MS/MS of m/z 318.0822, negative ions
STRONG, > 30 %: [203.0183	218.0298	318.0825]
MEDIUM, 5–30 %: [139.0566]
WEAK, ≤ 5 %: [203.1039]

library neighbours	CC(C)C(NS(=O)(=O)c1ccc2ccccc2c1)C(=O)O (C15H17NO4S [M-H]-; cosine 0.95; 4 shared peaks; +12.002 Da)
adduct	[M-H]-
neutral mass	319.0890
candidate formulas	C8H17Cl2F2N7 (+1.3 ppm), C13H18FNO5S (+1.6 ppm), C14H11F2N5O2 (+4.4 ppm), C9H17F3N3O4P (-4.4 ppm), C9H12ClF2N9 (+7.1 ppm); 58 CHNOPSFCl formulas within 10 ppm
formula	C13H18FNO5S
name	(2S)-2-(3-fluoro-4-methoxy-2-methylbenzenesulfonamido)-3-methylbutanoic acid
smiles	COc1ccc(S(=O)(=O)NC(C(=O)O)C(C)C)c(C)c1F
instrument	Bruker timsTOF Pro 2
collision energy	20 eV
ccs	168.5
